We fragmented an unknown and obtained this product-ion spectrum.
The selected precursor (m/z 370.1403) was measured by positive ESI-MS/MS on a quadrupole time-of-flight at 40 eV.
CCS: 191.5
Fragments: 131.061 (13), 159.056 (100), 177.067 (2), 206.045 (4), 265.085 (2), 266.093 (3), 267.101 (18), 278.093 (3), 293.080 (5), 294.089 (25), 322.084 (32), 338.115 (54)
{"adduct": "[M+H]+", "formula": "C19H19N3O5", "smiles": "COC(=O)c1cc(OC)c(OC)cc1NC(=O)c1cn2c(C)cccc2n1", "name": "methyl 4,5-dimethoxy-2-{5-methylimidazo[1,2-a]pyridine-2-amido}benzoate"}
